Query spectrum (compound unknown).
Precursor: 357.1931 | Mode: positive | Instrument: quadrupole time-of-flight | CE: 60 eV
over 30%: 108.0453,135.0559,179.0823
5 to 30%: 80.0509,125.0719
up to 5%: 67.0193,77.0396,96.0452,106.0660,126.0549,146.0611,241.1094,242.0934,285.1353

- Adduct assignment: [M+H]+
- Formula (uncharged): C19H24N4O3
- Putative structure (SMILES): CC1Cc2c(C(=O)NCc3cc(OC4CCC4)ccn3)n[nH]c2C(C)O1
